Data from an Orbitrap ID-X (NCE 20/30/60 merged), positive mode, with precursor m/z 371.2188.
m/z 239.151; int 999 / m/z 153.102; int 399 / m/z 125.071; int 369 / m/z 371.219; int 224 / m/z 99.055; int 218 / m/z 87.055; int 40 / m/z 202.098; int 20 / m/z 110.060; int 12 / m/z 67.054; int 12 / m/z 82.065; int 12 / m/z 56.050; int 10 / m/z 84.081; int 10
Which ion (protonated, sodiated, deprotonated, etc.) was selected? [M+H]+
Exact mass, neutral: 370.2117
Candidate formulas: C19H26N6O2 (-0.5 ppm), C16H35FN2O2S2 (-2.4 ppm), C14H29F3N6S (-3.0 ppm), C16H32F2N2O3S (+3.7 ppm); 26 CHNOPSFCl formulas within 5 ppm
Proposed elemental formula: C19H26N6O2
What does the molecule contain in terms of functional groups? urea, benzene ring, piperidine, imidazole
Molecule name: N-[2-(2-methyl-1H-1,3-benzodiazol-1-yl)ethyl]-4-(2-oxoimidazolidin-1-yl)piperidine-1-carboxamide
What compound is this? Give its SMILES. Cc1nc2ccccc2n1CCNC(=O)N1CCC(N2CCNC2=O)CC1
